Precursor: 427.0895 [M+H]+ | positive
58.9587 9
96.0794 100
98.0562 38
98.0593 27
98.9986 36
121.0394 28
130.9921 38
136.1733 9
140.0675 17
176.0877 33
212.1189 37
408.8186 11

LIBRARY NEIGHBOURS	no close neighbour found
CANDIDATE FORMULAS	C28H14N2OS (-1.1 ppm), C19H20ClFN2O4S (+1.4 ppm), C20H18ClF3N2OS (+9.8 ppm); 292 CHNOPSFCl formulas within 10 ppm
FORMULA	C19H20ClFN2O4S
FRAGMENTS	176.0877 C11H11FN+; 98.0593 C5H8NO+; 96.0794 C6H10N+
SMILES	O=S(=O)(c1cc(Cl)cc(C(N)=O)c1)N1CCC(O)(Cc2ccccc2F)CC1
NAME	3-chloro-5-({4-[(2-fluorophenyl)methyl]-4-hydroxypiperidin-1-yl}sulfonyl)benzamide
INSTRUMENT	Bruker timsTOF Pro 2
COLLISION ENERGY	60 eV
CCS	208.2
